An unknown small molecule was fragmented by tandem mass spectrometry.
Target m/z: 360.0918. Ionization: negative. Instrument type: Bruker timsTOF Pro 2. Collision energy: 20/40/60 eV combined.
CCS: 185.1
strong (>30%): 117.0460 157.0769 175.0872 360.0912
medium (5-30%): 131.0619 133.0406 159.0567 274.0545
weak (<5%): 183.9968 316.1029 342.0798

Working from [M-H]-: M = 360.0918 + 1.0073 = 361.0991 Da.
Taking C18H17ClFN3O2 from the 98 candidates at 10 ppm (-0.7 ppm error, RDBE 11).
Explained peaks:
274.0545 C14H10ClFN3-, loss of C4H6O2
175.0872 C10H11N2O-, loss of C8H5ClFNO
159.0567 C9H7N2O-, loss of C9H9ClFNO
157.0769 C10H9N2-, loss of C8H7ClFNO2
133.0406 C7H5N2O-, loss of C11H11ClFNO
131.0619 C8H7N2-, loss of C10H9ClFNO2
117.0460 C7H5N2-, loss of C11H11ClFNO2
Conclusion: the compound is CC1(C)C(=O)Nc2ccccc2N1C(=O)CNc1ccc(F)c(Cl)c1, formula C18H17ClFN3O2.
